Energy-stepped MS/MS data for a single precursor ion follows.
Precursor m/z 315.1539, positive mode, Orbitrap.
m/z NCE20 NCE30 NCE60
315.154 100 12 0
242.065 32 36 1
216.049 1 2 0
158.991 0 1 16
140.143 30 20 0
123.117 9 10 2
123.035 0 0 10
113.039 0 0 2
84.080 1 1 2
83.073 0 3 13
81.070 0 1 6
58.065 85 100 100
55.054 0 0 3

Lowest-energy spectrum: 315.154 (C15H24FN2O2S+) on top. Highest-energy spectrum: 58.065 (C3H8N+) on top.
{"adduct": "[M+H]+", "fragments": "242.065 C11H13FNO2S+; 158.991 C6H4FO2S+; 140.143 C9H18N+; 83.073 C5H9N+; 58.065 C3H8N+", "formula": "C15H23FN2O2S", "smiles": "CC1(C)CC(NS(=O)(=O)c2ccccc2F)CC(C)(C)N1", "name": "2-fluoro-N-(2,2,6,6-tetramethylpiperidin-4-yl)benzenesulfonamide"}
